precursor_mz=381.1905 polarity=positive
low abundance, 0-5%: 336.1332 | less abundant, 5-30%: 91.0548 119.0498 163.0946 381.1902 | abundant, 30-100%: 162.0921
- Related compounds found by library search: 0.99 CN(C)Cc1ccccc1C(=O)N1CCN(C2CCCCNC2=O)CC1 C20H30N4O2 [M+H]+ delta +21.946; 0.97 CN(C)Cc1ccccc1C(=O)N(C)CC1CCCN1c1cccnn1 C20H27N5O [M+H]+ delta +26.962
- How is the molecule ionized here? [M+H]+
- what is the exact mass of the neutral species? 380.1824
- Which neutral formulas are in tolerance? C10H26F2N6O7 (+0.3 ppm), C19H23F3N4O (+2.2 ppm), C19H26F2N4S (-3.7 ppm), C16H30ClFN4OS (+5.1 ppm), C14H29F4N2O3P (-5.2 ppm); 73 CHNOPSFCl formulas within 10 ppm
- Which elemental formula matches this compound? C19H23F3N4O
- PRECURSOR_FORMULA: C19H24F3N4O+
- Major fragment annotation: 336.1332 C17H17F3N3O+, 162.0921 C10H12NO+, 119.0498 C8H7O+
- Which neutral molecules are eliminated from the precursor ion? C2H7N (dimethylamine or ethylamine) to 336.1332
- What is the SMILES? CN(C)Cc1ccccc1C(=O)N1CCCC(c2ncc(C(F)(F)F)[nH]2)C1
- Instrument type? Bruker timsTOF Pro 2
- CE: 20/40/60 eV combined
- Collision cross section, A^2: 178.6
